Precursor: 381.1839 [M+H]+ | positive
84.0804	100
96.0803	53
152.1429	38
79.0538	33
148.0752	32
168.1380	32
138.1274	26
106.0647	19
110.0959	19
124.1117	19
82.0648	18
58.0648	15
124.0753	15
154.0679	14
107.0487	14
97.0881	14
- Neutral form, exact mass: 380.1770
- Give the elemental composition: C19H28N2O4S
- Which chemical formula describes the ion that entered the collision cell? C19H29N2O4S+
- Fragment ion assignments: 152.1429 C10H18N+, 96.0803 C6H10N+, 84.0804 C5H10N+
- Which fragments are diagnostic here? 84.0804 = tetrahydropyridinium (piperidine type)
- Which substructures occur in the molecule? amide, sulfonamide, benzene ring, piperidine
- SMILES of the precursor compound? CC(=O)Nc1cc(S(=O)(=O)N2CCCC(CC3CCOC3)C2)ccc1C
- MS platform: Orbitrap ID-X
- CE: 60% (normalized)
